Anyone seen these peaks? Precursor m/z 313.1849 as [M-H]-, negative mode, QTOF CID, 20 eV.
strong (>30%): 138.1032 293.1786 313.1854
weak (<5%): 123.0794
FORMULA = C15H24F2N4O
RDBE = 5
SMILES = CC(C)c1nn(C)cc1NC(=O)NCCC1CCC(F)(F)C1
